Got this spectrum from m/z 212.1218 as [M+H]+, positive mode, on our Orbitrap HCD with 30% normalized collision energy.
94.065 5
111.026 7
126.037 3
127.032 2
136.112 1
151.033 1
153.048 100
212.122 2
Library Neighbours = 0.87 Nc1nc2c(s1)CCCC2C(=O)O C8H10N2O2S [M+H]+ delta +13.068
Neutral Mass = 211.1143
Formula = C10H17N3S
Class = Organonitrogen compounds / Amines
Smiles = n1c(N)sc2c1CCC(NCCC)C2
